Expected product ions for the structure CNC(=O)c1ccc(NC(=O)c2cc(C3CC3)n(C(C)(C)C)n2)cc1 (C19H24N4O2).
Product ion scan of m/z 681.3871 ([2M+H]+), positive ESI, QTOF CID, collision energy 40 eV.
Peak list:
over 30%: 341.198 [C19H25N4O2+], 285.135 [C15H17N4O2+]. 5 to 30%: 135.056 [C7H7N2O+], 191.119 [C11H15N2O+], 120.046 [C7H6NO+]. up to 5%: 133.077 [C8H9N2+], 228.114 [C13H14N3O+].
CCS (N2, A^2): 272.3
